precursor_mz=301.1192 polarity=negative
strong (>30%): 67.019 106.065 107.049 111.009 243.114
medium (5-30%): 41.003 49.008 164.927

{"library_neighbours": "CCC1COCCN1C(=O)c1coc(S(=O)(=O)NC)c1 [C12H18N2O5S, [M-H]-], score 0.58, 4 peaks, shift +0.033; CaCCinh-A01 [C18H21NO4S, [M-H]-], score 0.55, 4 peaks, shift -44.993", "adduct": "[M-H]-", "candidate_formulas": "C14H20F2N2OS (+0.1 ppm), C16H18N2O4 (-0.6 ppm), C11H21F3N2O2S (-3.7 ppm), C11H18F4N2O3 (+3.7 ppm); 18 CHNOPSFCl formulas within 5 ppm", "formula": "C16H18N2O4", "rdbe": "9", "smiles": "Cc1ccc(OCC(=O)NCCNC(=O)c2ccco2)cc1", "instrument": "Orbitrap ID-X, MSn scans merged into one pseudo-MS2", "collision_energy": "stepped or merged NCE 20/30/40/60"}
